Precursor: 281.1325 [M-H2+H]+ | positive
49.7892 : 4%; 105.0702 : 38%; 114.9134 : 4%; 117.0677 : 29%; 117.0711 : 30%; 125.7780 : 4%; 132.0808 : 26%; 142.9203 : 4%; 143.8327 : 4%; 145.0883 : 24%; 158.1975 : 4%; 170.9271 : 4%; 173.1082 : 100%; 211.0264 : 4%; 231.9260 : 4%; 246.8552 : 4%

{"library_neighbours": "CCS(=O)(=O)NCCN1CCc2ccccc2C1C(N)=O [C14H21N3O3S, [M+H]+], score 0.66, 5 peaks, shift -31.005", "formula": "C14H22N2O2S", "groups": "tertiary amine; sulfonamide; benzene ring", "smiles": "CCCS(=O)(=O)NCCN1CCc2ccccc2C1", "instrument": "Bruker timsTOF Pro 2", "collision_energy": "40 eV", "ccs": "158.7"}
